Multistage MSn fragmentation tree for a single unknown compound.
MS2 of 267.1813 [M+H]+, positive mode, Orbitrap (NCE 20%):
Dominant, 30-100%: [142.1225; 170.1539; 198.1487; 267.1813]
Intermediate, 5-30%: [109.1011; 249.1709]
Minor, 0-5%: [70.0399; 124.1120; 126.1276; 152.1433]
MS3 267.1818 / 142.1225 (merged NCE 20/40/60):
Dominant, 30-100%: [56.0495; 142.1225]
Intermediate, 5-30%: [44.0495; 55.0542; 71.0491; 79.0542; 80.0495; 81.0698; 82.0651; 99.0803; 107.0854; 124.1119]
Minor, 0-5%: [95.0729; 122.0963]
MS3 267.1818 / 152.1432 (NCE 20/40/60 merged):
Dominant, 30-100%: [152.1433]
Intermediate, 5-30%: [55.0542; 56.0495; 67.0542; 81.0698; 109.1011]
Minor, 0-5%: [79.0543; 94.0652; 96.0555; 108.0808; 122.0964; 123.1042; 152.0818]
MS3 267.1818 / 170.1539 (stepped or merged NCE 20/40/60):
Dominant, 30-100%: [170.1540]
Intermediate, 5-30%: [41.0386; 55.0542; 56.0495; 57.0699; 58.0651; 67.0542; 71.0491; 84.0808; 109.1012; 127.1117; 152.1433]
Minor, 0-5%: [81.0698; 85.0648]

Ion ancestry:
C13H23N4O2+, minus C5H7N3O gives C8H16NO+
C13H23N4O2+, minus C3H5N3O2 gives C10H18N+
C13H23N4O2+, minus C3H3N3O gives C10H20NO+
1. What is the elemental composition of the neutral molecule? C13H22N4O2
2. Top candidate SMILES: CCCC1(CO)CCCN1C(=O)C(C)n1cncn1
